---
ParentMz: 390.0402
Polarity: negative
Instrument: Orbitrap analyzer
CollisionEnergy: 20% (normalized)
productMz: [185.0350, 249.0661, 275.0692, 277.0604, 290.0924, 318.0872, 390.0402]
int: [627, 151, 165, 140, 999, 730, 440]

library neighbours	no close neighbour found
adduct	[M-H]-
neutral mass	391.0490
formula	C18H15Cl2N3O3
fragments	318.0872 C18H12N3O3-; 290.0924 C17H12N3O2-
smiles	Cc1noc(C)c1-c1cc(Cl)c(Nc2ccccc2C(=O)NO)c(Cl)c1
